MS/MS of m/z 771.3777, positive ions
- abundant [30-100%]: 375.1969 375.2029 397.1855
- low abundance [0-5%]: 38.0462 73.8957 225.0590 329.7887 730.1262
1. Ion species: [2M+Na]+
2. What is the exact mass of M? 374.1954
3. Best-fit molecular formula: C19H26N4O4
4. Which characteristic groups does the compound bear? amide; methoxy; tertiary amine; benzene ring; piperazine
5. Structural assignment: COc1ccc(OCc2noc(CN3CCN(C(=O)C(C)C)CC3)n2)cc1
6. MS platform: Bruker timsTOF Pro 2
7. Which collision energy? 20 eV
8. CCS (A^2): 252.3
